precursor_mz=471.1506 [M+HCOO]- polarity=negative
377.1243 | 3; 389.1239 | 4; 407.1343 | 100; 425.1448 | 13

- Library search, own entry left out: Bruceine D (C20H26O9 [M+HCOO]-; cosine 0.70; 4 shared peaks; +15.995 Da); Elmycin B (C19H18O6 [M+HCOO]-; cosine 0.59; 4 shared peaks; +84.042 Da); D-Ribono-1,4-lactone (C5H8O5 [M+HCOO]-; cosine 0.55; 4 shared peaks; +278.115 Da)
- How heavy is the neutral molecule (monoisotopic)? 426.1526
- Which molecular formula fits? C20H26O10
- Natural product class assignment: Terpenoids / Triterpenoids
- Groups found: lactone, ketone, alcohol
- Identity: yadanziolide A
- Proposed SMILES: CC1=CC(=O)C(O)C2(C)C1CC1OC(=O)C(O)C3(O)C4(CO)OCC13C2C(O)C4O
- Genus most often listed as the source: Brucea
- Instrument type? Orbitrap ID-X
- Which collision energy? 15% (normalized)
